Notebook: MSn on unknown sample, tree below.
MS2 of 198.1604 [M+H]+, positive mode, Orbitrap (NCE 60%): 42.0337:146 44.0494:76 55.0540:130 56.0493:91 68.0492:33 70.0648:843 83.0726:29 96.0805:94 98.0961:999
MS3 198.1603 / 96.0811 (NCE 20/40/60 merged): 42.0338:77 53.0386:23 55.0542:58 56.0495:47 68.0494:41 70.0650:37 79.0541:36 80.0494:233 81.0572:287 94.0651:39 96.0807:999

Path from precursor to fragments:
C10H20N3O+, minus C4H10N2O gives C6H10N+
Formula:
C10H19N3O
Structure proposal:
CN1CCCC(N2CCNCC2=O)C1
